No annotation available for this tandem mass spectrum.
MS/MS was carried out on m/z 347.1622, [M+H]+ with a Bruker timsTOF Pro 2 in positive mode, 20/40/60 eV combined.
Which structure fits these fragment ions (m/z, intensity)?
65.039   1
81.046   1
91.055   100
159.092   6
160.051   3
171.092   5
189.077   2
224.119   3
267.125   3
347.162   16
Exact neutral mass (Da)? 346.1542
Label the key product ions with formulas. 171.092 C11H11N2+, 159.092 C10H11N2+, 91.055 C7H7+
If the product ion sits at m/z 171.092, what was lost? C8H8N4O
Anything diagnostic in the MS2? 91.055 = benzyl/tropylium
Elemental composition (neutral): C19H18N6O
Substructure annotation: amide; benzene ring; pyridine; pyrazole
Resolved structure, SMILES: Cn1ncc2cc(C(=O)NCc3cnn(Cc4ccccc4)c3)cnc21
Give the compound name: N-[(1-benzyl-1H-pyrazol-4-yl)methyl]-1-methyl-1H-pyrazolo[3,4-b]pyridine-5-carboxamide
